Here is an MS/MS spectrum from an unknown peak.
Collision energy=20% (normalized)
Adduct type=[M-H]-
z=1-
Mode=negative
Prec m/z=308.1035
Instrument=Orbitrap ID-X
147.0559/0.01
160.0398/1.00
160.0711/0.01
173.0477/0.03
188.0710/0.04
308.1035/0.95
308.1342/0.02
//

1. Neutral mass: 309.1113
2. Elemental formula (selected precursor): C17H14N3O3-
3. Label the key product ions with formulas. 188.0710 C11H10NO2-; 173.0477 C10H7NO2-; 160.0398 C9H6NO2-
4. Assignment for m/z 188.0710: C11H10NO2-
5. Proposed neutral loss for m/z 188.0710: C6H4N2O
6. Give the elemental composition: C17H15N3O3
7. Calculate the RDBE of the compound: 12
8. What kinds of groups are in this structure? amide, imide, benzene ring, pyridine
9. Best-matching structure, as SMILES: Cc1ccc2c(c1)C(=O)N(C(C)C(=O)Nc1cccnc1)C2=O
10. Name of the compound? 2-(5-methyl-1,3-dioxo-2,3-dihydro-1H-isoindol-2-yl)-N-(pyridin-3-yl)propanamide
